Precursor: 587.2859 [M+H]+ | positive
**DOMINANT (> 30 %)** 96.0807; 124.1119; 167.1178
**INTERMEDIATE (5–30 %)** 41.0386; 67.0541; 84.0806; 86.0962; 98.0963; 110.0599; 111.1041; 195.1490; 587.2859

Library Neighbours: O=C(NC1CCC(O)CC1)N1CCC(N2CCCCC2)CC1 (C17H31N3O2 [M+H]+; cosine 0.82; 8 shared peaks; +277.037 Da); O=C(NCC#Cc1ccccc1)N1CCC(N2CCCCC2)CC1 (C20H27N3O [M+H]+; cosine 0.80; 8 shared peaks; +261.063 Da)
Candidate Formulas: C27H39FN10S2 (+0.3 ppm), C31H40F2N4O3S (-0.5 ppm), C26H47Cl2F2N4O2P (+0.8 ppm), C33H38N4O6 (-0.9 ppm), C37H44ClO2P (+3.2 ppm); 233 CHNOPSFCl formulas within 5 ppm
Formula: C33H38N4O6
Precursor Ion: C33H39N4O6+
Fragments: 167.1178 C9H15N2O+, 124.1119 C8H14N+, 110.0599 C6H8NO+, 96.0807 C6H10N+, 84.0806 C5H10N+
Diagnostic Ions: 84.0806 = tetrahydropyridinium (piperidine type)
Rdbe: 17
Class: Alkaloids and derivatives / Camptothecins
Groups: lactone; alcohol; tertiary amine; carbamate; benzene ring; pyridine; piperidine
Smiles: CCc1c2c(nc3ccc(OC(=O)N4CCC(N5CCCCC5)CC4)cc13)-c1cc3c(c(=O)n1C2)COC(=O)C3(O)CC
Name: irinotecan
Reported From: Taiwanofungus camphoratus, Glycyrrhiza glabra
Instrument: Orbitrap ID-X, MSn scans merged into one pseudo-MS2
Collision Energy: NCE 20/40/45/60 merged
